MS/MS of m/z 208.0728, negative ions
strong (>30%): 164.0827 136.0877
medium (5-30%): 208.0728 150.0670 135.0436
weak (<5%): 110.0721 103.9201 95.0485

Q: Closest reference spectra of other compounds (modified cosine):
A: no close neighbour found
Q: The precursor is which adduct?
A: [M-H]-
Q: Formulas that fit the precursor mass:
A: C9H11N3O3 (+0.2 ppm), C7H13F2N3S (+1.2 ppm)
Q: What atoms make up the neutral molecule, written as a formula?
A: C9H11N3O3
Q: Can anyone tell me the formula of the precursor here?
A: C9H10N3O3-
Q: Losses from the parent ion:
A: CO2 (carbon dioxide) to 164.0827
Q: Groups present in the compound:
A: carboxylic acid, lactam, pyrazole
Q: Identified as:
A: 2-{2-methyl-5-oxo-4H,5H,6H,7H-pyrazolo[1,5-a]pyrimidin-4-yl}acetic acid
Q: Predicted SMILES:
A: Cc1cc2n(n1)CCC(=O)N2CC(=O)O
Q: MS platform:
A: Orbitrap ID-X
Q: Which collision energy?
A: NCE 20
